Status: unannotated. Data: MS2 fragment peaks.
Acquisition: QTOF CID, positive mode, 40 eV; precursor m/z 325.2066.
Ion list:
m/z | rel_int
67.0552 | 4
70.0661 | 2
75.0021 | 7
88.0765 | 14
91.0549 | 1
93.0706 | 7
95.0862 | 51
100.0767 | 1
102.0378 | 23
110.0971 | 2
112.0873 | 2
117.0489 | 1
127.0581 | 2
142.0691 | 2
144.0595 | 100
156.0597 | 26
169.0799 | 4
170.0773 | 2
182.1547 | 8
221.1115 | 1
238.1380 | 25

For [M+H]+ the neutral molecule weighs 325.2066 - 1.0073 = 324.1993.
22 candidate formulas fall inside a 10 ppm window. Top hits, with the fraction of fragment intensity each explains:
C16H28N4OS +2.9 ppm, 100%
C18H29ClN2O +7.7 ppm, 90%
C9H25FN10S +7.7 ppm, 100%
C16H25FN4O2 +9.8 ppm, 89%
The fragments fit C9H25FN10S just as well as C16H28N4OS, but the true formula is C16H28N4OS (+2.9 ppm, RDBE 5).
Consistent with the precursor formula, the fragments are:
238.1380 C12H20N3S+, loss of morpholine (C4H9NO)
182.1547 C11H20NO+, loss of C5H9N3S
156.0597 C6H10N3S+, loss of C10H19NO
144.0595 C5H10N3S+, loss of C11H19NO
95.0862 C7H11+, loss of C9H18N4OS
93.0706 C7H9+, loss of C9H20N4OS
88.0765 C4H10NO+, loss of C12H19N3S
Observed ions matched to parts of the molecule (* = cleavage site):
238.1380 *C1(CNc2nc(C(C)C)ns2)CCCCC1
182.1547 *CC1(N2CCOCC2)CCCCC1
156.0597 *CNc1nc(C(C)C)ns1
144.0595 *Nc1nc(C(C)C)ns1
Match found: C16H28N4OS / C1CCCC(CNc2nc(C(C)C)ns2)(N2CCOCC2)C1
